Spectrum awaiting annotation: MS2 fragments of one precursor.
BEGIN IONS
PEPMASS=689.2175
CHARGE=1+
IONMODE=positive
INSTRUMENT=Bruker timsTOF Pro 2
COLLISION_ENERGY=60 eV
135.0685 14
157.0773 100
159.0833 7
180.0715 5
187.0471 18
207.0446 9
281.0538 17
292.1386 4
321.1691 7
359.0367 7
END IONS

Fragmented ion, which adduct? [2M+Na]+. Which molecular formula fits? C16H19N3O3S. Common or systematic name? N-cyclopropyl-2-{[4-(1H-pyrazol-1-yl)phenyl]methanesulfonyl}propanamide. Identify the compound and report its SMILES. CC(C(=O)NC1CC1)S(=O)(=O)Cc1ccc(-n2cccn2)cc1.
